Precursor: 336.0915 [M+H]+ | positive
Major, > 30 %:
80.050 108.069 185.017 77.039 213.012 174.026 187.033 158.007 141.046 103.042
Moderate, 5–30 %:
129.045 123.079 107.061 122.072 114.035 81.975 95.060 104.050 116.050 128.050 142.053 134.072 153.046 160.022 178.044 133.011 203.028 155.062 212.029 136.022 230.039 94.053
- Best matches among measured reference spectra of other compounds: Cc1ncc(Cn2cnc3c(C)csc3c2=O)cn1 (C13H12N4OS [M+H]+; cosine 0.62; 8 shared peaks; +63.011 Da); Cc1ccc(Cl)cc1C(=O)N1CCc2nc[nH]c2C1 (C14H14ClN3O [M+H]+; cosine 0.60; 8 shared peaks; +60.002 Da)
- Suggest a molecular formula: C17H13N5OS
- Annotate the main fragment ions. 230.039 C11H8N3OS+, 213.012 C11H5N2OS+, 212.029 C11H6N3S+, 108.069 C6H8N2+, 107.061 C6H7N2+, 95.060 C5H7N2+, 94.053 C5H6N2+, 77.039 C6H5+
- Precursor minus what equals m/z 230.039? C6H6N2
- Any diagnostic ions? 77.039 = phenyl
- Anyone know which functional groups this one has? benzene ring; pyrimidine
- Structure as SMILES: Cc1cc(Cn2cnc3c(-c4ccccc4)nsc3c2=O)ncn1
- What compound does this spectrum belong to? 6-[(6-methylpyrimidin-4-yl)methyl]-3-phenyl-6H,7H-[1,2]thiazolo[4,5-d]pyrimidin-7-one
- Instrument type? Bruker timsTOF Pro 2
- Which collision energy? 60 eV
- CCS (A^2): 181.8
